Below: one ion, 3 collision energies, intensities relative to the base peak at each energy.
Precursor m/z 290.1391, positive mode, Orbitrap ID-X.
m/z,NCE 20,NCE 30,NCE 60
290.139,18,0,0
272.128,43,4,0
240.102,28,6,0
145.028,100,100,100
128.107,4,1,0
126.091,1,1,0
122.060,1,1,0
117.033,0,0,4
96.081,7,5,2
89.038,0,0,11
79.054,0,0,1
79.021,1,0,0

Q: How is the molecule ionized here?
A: [M+H]+
Q: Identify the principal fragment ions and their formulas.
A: 272.128 C16H18NO3+; 240.102 C15H14NO2+; 145.028 C9H5O2+; 89.038 C7H5+
Q: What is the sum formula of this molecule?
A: C16H19NO4
Q: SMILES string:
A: COCC1(O)CCN(C(=O)c2coc3ccccc23)CC1
